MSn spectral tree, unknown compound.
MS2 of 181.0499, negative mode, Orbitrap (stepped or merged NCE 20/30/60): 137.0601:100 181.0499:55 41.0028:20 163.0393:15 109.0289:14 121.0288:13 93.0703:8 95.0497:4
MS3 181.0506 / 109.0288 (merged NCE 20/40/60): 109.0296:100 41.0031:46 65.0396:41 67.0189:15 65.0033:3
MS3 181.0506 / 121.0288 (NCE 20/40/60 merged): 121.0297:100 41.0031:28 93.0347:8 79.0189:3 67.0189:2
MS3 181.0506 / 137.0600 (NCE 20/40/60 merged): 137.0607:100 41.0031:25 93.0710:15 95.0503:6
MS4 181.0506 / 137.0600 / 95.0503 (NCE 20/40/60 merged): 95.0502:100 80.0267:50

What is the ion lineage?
C9H9O4-, minus C3H4O2 gives C6H5O2-
C9H9O4-, minus C2H4O2 gives C7H5O2-
C9H9O4-, minus CO2 gives C8H9O2-, minus C2H2O gives C6H7O-
Which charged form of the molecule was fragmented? [M-H]-. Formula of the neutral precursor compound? C9H10O4. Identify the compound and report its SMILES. O=C(O)CCc1ccc(O)cc1O.
